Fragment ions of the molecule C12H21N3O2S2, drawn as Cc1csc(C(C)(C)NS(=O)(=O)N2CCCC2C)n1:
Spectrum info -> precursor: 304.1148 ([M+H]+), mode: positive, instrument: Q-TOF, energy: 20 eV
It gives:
strong (>30%): 140.0535 [C7H10NS+]
medium (5-30%): 219.0261 [C7H11N2O2S2+] 86.0970 [C5H12N+]
Ion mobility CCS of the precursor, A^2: 165.8
